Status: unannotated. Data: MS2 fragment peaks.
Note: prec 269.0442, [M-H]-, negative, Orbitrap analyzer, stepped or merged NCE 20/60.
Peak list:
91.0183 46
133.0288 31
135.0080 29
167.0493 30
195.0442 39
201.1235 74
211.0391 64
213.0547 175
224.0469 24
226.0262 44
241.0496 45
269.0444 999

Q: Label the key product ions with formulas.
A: 241.0496 C14H9O4-; 133.0288 C8H5O2-; 91.0183 C6H3O-
Q: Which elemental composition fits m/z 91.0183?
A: C6H3O-
Q: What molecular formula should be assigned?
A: C15H10O5
Q: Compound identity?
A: 3',4',7-Trihydroxyisoflavone
Q: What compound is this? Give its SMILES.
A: O=c1c(-c2ccc(O)c(O)c2)coc2cc(O)ccc12
Q: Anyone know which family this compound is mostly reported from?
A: Fabaceae
